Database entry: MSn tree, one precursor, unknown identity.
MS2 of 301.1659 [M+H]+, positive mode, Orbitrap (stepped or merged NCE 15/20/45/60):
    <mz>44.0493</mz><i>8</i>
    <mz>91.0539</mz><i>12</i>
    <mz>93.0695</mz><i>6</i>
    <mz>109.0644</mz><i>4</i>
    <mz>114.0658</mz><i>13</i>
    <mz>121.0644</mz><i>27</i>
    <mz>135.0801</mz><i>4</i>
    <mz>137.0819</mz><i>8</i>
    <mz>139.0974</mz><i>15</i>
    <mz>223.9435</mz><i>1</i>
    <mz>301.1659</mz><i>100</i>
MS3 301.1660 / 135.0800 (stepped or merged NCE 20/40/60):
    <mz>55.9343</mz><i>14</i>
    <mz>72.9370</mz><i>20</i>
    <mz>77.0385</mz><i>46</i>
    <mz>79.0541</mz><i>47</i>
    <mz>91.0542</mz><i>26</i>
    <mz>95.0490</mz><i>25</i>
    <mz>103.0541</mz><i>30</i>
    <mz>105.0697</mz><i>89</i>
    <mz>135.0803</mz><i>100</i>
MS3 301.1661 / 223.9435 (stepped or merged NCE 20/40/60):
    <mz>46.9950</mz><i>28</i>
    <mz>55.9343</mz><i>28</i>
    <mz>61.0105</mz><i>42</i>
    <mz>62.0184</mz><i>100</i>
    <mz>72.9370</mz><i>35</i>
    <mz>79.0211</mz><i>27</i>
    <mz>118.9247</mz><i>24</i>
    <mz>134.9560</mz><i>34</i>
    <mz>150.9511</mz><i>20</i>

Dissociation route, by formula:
C16H21N4O2+, minus C7H10N4O gives C9H11O+
formula: C16H20N4O2
smiles: C1CN(C(=O)CCc2ccccc2OC)Cc2nnc(C)n21
